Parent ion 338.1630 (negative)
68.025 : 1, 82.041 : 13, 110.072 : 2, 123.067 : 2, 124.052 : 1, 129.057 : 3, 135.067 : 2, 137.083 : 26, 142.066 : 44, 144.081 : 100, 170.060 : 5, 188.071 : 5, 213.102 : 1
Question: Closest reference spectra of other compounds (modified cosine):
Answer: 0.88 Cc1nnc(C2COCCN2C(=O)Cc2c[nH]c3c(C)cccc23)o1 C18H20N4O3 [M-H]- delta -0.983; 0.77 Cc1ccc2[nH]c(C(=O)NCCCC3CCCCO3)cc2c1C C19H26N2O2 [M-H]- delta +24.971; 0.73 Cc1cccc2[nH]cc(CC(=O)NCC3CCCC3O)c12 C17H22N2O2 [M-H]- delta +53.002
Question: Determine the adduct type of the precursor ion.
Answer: [M-H]-
Question: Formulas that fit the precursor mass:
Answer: C15H30FNO2S2 (+0.2 ppm), C18H21N5O2 (+2.2 ppm), C23H21N3 (-9.6 ppm); 33 CHNOPSFCl formulas within 10 ppm
Question: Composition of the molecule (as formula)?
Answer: C18H21N5O2
Question: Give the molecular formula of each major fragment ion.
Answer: 144.081 C10H10N-, 142.066 C10H8N-, 137.083 C6H9N4-
Question: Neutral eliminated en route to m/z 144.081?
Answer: C8H10N4O2
Question: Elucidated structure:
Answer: Cc1cccc2[nH]cc(CC(=O)N3CCOCC3c3ncnn3C)c12
Question: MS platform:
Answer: Bruker timsTOF Pro 2
Question: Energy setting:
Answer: 40 eV
Question: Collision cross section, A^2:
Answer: 174.5
